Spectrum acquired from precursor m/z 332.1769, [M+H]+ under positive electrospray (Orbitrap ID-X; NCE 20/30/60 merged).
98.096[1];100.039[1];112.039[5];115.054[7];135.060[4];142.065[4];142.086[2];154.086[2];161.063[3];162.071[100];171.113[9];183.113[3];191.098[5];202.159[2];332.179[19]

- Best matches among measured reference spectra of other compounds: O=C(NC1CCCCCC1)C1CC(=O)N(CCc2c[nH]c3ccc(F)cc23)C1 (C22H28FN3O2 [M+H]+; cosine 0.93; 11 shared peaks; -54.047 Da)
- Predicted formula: C18H22FN3O2
- How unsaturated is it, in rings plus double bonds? 9
- Any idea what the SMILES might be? C1(C(=O)NC(C)C)CC(=O)N(CCc2c[nH]c3ccc(F)cc23)C1
